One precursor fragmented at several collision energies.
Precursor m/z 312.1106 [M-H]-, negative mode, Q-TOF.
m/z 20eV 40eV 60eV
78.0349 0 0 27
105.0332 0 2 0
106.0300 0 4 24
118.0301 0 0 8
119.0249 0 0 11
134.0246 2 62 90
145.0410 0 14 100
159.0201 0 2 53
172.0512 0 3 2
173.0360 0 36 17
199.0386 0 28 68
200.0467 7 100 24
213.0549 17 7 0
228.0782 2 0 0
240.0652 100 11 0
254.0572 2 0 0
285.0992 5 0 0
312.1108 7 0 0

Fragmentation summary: 200.0467 C10H6N3O2-; 173.0360 C9H5N2O2-; 145.0410 C8H5N2O-; 134.0246 C7H4NO2-; 119.0249 C6H3N2O-; 106.0300 C6H4NO-; 78.0349 C5H4N-. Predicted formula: C15H15N5O3. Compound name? 1-(cyanomethyl)-N-{4-[(methylcarbamoyl)methoxy]phenyl}-1H-pyrazole-3-carboxamide. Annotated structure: CNC(=O)COc1ccc(NC(=O)c2ccn(CC#N)n2)cc1.
